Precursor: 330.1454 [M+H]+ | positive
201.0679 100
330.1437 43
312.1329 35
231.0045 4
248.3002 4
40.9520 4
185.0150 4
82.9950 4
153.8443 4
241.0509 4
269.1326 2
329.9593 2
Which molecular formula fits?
C17H19N3O4
Neutral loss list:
H2O (water) to 312.1329
How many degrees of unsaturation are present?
10
Compound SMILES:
COc1ccc(-c2cc(C(=O)N3CCC(C)(C(=O)O)C3)[nH]n2)cc1
Which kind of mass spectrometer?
Bruker timsTOF Pro 2
CE:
stepped 20/40/60 eV
